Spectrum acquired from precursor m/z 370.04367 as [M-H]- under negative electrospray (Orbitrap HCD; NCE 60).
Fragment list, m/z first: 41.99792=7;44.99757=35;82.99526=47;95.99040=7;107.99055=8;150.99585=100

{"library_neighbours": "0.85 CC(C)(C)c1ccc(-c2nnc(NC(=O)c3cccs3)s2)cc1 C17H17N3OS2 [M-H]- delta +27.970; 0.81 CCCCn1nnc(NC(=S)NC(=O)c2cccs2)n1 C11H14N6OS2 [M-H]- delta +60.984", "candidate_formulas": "C16H13N5O2S2 (-0.3 ppm), C12H9F3N7O2P (+0.5 ppm), C8H14F4N3O7P (+1.1 ppm); 81 CHNOPSFCl formulas within 5 ppm", "formula": "C16H13N5O2S2", "fragments": "41.99792 CNO-", "diagnostic_ions": "41.99792 = cyanate", "name": "1-METHYL-N-({5-[3-(THIOPHEN-2-YL)-1,2,4-OXADIAZOL-5-YL]THIOPHEN-2-YL}METHYL)-1H-PYRAZOLE-5-CARBOXAMIDE", "smiles": "Cn1nccc1C(=O)NCc1ccc(-c2nc(-c3cccs3)no2)s1"}
